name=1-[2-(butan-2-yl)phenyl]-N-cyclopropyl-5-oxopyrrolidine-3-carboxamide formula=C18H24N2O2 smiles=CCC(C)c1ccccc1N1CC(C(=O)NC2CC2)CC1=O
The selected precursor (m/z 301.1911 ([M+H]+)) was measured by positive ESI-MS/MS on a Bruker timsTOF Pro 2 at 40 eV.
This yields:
major, >30%: 106.0659 [C7H8N+] 132.0817 [C9H10N+] 162.1285 [C11H16N+]. moderate, 5-30%: 120.0816 [C8H10N+] 147.1050 [C10H13N+] 160.0764 [C10H10NO+]. minor, <5%: 79.0544 [C6H7+] 140.0717 [C7H10NO2+].
